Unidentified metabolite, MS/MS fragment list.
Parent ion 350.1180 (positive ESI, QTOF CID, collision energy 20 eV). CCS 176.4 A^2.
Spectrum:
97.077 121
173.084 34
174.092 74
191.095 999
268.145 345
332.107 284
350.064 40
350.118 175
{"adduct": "[M+H]+", "neutral_mass": "349.1096", "precursor_ion": "C16H20N3O4S+", "fragments": "332.107 C16H18N3O3S+; 191.095 C11H13NO2+; 97.077 C5H9N2+", "formula": "C16H19N3O4S", "groups": "carboxylic acid, aniline nitrogen, sulfonamide, benzene ring, pyrazole", "smiles": "Cc1cnn(C)c1S(=O)(=O)Nc1cc2c(cc1C(=O)O)CCCC2"}
